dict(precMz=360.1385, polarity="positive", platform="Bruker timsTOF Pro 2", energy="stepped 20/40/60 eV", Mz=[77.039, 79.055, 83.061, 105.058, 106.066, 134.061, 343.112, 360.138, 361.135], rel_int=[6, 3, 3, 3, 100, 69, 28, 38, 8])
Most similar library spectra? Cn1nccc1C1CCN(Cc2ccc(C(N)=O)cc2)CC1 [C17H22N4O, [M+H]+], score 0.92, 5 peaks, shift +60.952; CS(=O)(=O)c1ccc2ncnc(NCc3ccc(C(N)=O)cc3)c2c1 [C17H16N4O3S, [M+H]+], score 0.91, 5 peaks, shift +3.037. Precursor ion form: [M+H]+. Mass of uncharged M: 359.1304. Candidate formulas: C18H21N3O3S (+2.4 ppm), C16H23F2N3S2 (+3.0 ppm), C15H25ClF3NOS (+4.1 ppm), C12H24Cl2FN5O2 (+5.9 ppm), C15H22F5NOS (-8.4 ppm); 79 CHNOPSFCl formulas within 10 ppm. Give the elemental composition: C18H21N3O3S. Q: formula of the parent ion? C18H22N3O3S+. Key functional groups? amide; secondary amine; sulfonamide; benzene ring; pyrrolidine. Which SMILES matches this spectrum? c1ccc(S(=O)(=O)N2CCC(NCc3ccc(C(N)=O)cc3)C2)cc1.
